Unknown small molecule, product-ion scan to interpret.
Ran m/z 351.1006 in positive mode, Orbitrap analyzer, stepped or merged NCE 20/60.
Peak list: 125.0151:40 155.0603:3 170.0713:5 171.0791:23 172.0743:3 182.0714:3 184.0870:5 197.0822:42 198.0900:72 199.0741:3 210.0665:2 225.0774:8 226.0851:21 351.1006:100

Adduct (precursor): [M+H]+. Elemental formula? C19H15ClN4O. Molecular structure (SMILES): Nc1n[nH]c2cc(-c3ccc(=O)n(Cc4cccc(Cl)c4)c3)ccc12.
